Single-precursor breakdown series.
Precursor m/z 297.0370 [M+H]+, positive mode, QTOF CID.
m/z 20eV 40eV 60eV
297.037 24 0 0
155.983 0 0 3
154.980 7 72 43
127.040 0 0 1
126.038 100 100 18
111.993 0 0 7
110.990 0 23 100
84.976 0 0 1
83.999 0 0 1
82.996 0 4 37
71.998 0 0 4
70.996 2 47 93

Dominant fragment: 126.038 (C6H8NS+) at low energy, 110.990 (C5H3OS+) at high energy.
Question: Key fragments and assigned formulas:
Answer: 154.980 C6H3O3S+, 126.038 C6H8NS+, 110.990 C5H3OS+, 82.996 C4H3S+
Question: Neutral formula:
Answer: C12H12N2O3S2
Question: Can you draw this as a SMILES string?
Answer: CCc1nc(CNC(=O)c2ccc(C(=O)O)s2)cs1
